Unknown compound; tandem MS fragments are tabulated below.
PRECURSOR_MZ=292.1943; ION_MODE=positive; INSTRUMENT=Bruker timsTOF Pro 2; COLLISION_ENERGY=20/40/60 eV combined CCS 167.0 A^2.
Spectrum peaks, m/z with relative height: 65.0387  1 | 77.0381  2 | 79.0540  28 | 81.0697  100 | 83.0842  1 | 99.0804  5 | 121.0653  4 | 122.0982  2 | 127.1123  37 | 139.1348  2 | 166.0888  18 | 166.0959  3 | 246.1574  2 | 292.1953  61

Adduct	[M+H]+
Formula	C14H29NO3S
Smiles	CCCN(CCS(C)(=O)=O)C1CC(OCC)C1(C)C
Name	3-ethoxy-N-(2-methanesulfonylethyl)-2,2-dimethyl-N-propylcyclobutan-1-amine
